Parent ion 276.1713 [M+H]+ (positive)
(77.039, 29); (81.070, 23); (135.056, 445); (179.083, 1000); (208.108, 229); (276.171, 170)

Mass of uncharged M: 275.1634. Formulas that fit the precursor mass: C8H21N9S (-0.1 ppm), C15H21N3O2 (+2.3 ppm), C13H26NO3P (-3.7 ppm), C10H22ClN7 (+5.5 ppm); 9 CHNOPSFCl formulas within 10 ppm. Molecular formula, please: C15H21N3O2. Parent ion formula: C15H22N3O2+. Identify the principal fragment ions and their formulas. 208.108 C10H14N3O2+; 179.083 C9H11N2O2+; 135.056 C7H7N2O+. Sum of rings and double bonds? 7. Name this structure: rac-1-[(5R,7S)-5,7-dimethyl-1H,4H,5H,7H-pyrano[3,4-c]pyrazole-3-carbonyl]-5-methyl-1,2,3,6-tetrahydropyridine. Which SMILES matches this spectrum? CC1=CCCN(C(=O)c2n[nH]c3c2CC(C)OC3C)C1. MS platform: Bruker timsTOF Pro 2. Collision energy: stepped 20/40/60 eV. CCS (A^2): 165.2.
